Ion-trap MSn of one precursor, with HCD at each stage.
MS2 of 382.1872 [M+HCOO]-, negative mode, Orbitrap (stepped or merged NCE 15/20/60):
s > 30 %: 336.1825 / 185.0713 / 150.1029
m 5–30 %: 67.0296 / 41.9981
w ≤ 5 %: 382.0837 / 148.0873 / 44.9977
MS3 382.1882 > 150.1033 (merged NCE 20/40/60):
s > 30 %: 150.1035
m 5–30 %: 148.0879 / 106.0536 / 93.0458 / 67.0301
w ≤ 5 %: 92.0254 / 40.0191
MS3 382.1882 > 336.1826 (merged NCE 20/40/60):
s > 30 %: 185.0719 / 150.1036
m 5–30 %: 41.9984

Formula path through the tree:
C20H24N5O3- -(C12H12N2O3)-> C8H12N3-
C20H24N5O3- -(CH2O2)-> C19H22N5O-
formula	C19H23N5O
smiles	C(Cc1c[nH]c2ccccc12)NC(=O)N1CCCCC1c1ncc[nH]1
